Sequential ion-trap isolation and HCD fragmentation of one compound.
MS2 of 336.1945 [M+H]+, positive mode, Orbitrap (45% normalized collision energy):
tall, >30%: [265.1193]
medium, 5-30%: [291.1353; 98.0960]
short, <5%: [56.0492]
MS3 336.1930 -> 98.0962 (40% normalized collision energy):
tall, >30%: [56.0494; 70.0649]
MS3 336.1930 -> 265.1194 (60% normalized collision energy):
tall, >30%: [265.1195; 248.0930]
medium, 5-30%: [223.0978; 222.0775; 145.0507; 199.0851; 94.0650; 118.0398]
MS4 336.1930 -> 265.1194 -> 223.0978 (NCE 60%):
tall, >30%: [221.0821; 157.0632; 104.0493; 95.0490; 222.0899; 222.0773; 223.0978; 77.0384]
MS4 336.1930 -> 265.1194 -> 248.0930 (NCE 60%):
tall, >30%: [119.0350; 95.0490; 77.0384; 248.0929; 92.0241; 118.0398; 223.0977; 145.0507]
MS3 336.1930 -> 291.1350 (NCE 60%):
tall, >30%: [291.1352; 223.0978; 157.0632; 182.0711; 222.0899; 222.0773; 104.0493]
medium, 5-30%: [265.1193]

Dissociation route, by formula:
C18H22N7+ -(C12H10N6)-> C6H12N+
C18H22N7+ -(C4H9N)-> C14H13N6+ -(CH2N2)-> C13H11N4+
C18H22N7+ -(C4H9N)-> C14H13N6+ -(H3N)-> C14H10N5+
C18H22N7+ -(C2H7N)-> C16H15N6+
FORMULA: C18H21N7
SMILES: CCN1CCN(c2nc(Nc3ccccc3)c3nccnc3n2)CC1
